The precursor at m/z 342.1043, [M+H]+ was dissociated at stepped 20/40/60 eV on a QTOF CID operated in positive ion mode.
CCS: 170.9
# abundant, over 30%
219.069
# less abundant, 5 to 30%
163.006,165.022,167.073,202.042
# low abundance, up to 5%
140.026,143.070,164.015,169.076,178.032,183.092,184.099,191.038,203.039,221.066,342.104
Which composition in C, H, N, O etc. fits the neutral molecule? C15H20ClN3O2S. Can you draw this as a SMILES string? C1CN(c2c(Cl)cccc2C#N)CCC1N(CC)S(C)(=O)=O.
